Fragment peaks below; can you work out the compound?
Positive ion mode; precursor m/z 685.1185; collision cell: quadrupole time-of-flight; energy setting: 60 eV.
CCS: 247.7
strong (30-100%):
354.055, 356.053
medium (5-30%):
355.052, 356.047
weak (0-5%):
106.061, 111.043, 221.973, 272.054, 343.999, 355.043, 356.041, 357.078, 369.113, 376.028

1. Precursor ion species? [2M+Na]+
2. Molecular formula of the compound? C14H18ClNO4S
3. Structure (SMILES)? Cc1ccc(Cl)c(S(=O)(=O)N2CCCCC2CC(=O)O)c1
4. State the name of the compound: 2-[1-(2-chloro-5-methylbenzenesulfonyl)piperidin-2-yl]acetic acid
